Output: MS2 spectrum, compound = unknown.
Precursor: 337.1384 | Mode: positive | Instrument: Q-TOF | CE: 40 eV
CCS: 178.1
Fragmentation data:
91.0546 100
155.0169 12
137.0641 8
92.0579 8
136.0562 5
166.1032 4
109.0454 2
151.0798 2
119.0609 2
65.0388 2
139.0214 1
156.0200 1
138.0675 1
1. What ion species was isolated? [M+H]+
2. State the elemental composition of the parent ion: C17H22FN2O2S+
3. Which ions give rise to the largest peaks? 166.1032 C10H13FN+, 155.0169 C7H7O2S+, 136.0562 C8H7FN+, 91.0546 C7H7+
4. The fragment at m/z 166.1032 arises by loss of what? C7H9NO2S
5. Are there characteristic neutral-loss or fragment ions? 109.0454 = fluorobenzyl, 91.0546 = benzyl/tropylium
6. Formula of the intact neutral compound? C17H21FN2O2S
7. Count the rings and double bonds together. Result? 8
8. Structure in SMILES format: Cc1ccc(S(=O)(=O)NCC(c2cccc(F)c2)N(C)C)cc1
